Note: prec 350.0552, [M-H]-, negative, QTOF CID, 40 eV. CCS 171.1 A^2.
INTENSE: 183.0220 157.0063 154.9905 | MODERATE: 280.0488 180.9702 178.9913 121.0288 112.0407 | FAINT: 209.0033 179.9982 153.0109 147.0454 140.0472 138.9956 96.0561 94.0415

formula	C15H14ClN3O5
smiles	O=C(O)Cn1ccc(NC(=O)Cc2cc(Cl)c3c(c2)OCCO3)n1
